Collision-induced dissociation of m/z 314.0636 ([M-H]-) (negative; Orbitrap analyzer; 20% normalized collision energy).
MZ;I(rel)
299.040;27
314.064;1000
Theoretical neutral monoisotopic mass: 315.0707. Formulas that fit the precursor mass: C17H11F2NO3 (+0.6 ppm), C14H16Cl2FN3 (+1.1 ppm), C7H18ClN7OS2 (+1.9 ppm); 31 CHNOPSFCl formulas within 5 ppm. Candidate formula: C17H11F2NO3. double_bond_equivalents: 12. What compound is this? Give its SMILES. COc1ccc(C(=O)c2c[nH]c3cc(F)c(F)cc3c2=O)cc1.
